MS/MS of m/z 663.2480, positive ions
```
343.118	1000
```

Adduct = [2M+Na]+
Formula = C15H17FN4O3
Fragments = 343.118 C15H17FN4NaO3+
Instrument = Bruker timsTOF Pro 2
Collision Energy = 20 eV
Ccs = 234.6
